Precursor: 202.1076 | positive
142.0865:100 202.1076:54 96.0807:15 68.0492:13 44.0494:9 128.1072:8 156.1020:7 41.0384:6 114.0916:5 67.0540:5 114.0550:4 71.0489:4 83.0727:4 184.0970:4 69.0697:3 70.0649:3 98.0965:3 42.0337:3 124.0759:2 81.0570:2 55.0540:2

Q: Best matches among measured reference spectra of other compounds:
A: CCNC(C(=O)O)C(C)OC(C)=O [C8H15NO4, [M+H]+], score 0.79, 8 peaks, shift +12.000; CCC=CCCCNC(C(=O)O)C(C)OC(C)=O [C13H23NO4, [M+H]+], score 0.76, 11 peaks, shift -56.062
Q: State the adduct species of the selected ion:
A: [M+H]+
Q: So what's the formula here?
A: C9H15NO4
Q: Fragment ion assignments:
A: 156.1020 C8H14NO2+; 142.0865 C7H12NO2+; 128.1072 C7H14NO+; 114.0916 C6H12NO+; 96.0807 C6H10N+; 68.0492 C4H6N+; 44.0494 C2H6N+; 41.0384 C3H5+
Q: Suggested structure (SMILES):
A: COC1CCCCN(CC(=O)O)C1=O
Q: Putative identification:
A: 2-(3-methoxy-2-oxoazepan-1-yl)acetic acid
Q: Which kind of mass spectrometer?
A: Orbitrap ID-X
Q: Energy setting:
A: merged NCE 15/20/30/60
